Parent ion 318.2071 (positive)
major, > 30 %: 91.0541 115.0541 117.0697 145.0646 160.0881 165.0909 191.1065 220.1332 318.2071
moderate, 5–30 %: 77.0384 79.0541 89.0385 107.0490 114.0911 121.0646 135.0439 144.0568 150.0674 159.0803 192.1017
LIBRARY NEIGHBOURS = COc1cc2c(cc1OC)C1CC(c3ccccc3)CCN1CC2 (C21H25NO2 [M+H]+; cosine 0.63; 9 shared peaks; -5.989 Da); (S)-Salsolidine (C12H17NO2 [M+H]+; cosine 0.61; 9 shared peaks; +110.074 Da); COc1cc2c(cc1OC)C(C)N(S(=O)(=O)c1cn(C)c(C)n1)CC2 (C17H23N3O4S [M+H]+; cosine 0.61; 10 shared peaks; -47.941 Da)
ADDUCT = [M+H]+
FORMULA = C19H27NO3
FRAGMENTS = 220.1332 C13H18NO2+; 191.1065 C12H15O2+; 165.0909 C10H13O2+; 160.0881 C11H12O+; 115.0541 C9H7+
DIAGNOSTIC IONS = 121.0646 = methoxybenzyl, 91.0541 = benzyl/tropylium
GROUPS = ketone, methoxy, tertiary amine, benzene ring
SMILES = CCCCC1CN2CCc3cc(OC)c(OC)cc3C2CC1=O
INSTRUMENT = Orbitrap ID-X, MSn scans merged into one pseudo-MS2
COLLISION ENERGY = merged NCE 20/40/45/60
